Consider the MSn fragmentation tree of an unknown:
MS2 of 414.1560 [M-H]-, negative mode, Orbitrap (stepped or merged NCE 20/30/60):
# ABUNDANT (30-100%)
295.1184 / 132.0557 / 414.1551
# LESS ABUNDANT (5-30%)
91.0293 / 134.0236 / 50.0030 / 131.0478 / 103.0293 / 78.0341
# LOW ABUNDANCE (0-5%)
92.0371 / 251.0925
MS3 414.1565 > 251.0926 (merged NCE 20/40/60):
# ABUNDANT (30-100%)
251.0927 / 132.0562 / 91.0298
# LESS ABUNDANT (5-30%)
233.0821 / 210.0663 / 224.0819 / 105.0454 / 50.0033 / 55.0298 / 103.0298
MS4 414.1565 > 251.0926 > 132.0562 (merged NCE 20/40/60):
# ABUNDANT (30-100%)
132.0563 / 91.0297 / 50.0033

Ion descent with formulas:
C23H20N5O3- -(C9H9NO2)-> C14H11N4O- -(C7H5NO)-> C7H6N3-
Question: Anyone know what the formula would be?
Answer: C23H21N5O3
Question: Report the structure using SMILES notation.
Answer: CCOc1ccc(NC(=O)Cc2nnc3ccc(C(=O)Nc4ccccc4)cn23)cc1
Question: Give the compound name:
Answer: 3-{[(4-ETHOXYPHENYL)CARBAMOYL]METHYL}-N-PHENYL-[1,2,4]TRIAZOLO[4,3-A]PYRIDINE-6-CARBOXAMIDE
